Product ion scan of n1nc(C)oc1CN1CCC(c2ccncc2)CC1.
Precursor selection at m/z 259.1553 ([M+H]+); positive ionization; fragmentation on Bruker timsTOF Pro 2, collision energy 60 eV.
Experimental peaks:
80.0505 29
104.0500 27
117.0584 100
130.0661 79
132.0817 67
145.0778 32
159.0928 33
160.1001 28
Ion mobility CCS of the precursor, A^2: 160.0
